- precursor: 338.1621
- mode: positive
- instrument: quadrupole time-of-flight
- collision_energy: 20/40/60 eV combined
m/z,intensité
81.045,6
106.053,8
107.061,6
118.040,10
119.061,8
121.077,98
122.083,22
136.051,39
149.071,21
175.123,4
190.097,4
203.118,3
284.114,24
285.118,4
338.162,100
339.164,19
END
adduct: [M+H]+
formula: C18H19N5O2
smiles: C1(COc2ccc(-c3noc(C4CCCc5nccn54)n3)cn2)CC1
